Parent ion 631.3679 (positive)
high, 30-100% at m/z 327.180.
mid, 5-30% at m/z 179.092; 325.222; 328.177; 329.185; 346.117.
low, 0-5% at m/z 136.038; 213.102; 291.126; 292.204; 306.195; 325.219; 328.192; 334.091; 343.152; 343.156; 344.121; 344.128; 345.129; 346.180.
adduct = [2M+Na]+
formula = C16H24N4O2
fragments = 327.180 C16H24N4NaO2+, 179.092 C8H11N4O+
smiles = O=C(NCC1(O)CCCCCC1)Nc1cnc(C2CC2)nc1
instrument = Bruker timsTOF Pro 2
collision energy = 20/40/60 eV combined
ccs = 253.2
